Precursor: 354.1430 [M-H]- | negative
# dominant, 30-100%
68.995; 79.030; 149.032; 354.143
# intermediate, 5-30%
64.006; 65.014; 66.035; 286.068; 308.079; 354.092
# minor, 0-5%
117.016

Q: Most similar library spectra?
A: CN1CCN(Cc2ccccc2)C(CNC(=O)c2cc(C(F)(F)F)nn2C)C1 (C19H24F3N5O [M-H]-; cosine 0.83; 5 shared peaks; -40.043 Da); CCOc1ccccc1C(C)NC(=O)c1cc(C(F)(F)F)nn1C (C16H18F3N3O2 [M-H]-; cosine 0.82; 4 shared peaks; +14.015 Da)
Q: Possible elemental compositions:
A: C17H20F3N3O2 (-1.4 ppm), C14H27ClFN3O2S (+1.8 ppm), C10H17F4N9O (+3.0 ppm), C14H21N5O6 (+3.1 ppm), C20H22FN3S (-4.4 ppm); 31 CHNOPSFCl formulas within 5 ppm
Q: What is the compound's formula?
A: C17H20F3N3O2
Q: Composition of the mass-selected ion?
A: C17H19F3N3O2-
Q: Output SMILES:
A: CC(C)(C)c1ccc(OC)c(NC(=O)c2cc(C(F)(F)F)nn2C)c1
Q: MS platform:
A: Orbitrap ID-X
Q: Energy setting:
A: merged NCE 20/45/60
